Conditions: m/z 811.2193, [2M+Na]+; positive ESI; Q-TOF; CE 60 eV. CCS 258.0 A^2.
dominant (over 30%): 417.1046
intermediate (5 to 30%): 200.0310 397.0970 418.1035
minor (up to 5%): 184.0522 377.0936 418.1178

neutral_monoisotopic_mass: 394.1140
Formula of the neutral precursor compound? C19H17F3N2O4
Main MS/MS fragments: 397.0970 C19H16F2N2NaO4+
Tentative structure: c1(CNC(=O)NC2CC2c2cccc(F)c2)cc2c(cc1OC(F)F)OCO2
